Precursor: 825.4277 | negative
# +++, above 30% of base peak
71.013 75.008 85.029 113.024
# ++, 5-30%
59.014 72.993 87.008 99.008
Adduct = [M-H]-
Neutral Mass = 826.4351
Formula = C42H66O16
Fragments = 113.024 C5H5O3-; 99.008 C4H3O3-; 87.008 C3H3O3-; 85.029 C4H5O2-; 75.008 C2H3O3-; 72.993 C2HO3-; 71.013 C3H3O2-; 59.014 C2H3O2-
Rdbe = 10
Class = Lipids and lipid-like molecules > Prenol lipids > Terpene glycosides
Smiles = C(=O)(OC1OC(CO)C(O)C(O)C1O)C12CCC(C)(C)CC1C1=CCC3C4(C)CCC(OC5OC(C(=O)O)C(O)C(O)C5O)C(CO)(CO)C4CCC3(C)C1(C)CC2
Instrument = Orbitrap ID-X
Collision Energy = NCE 60
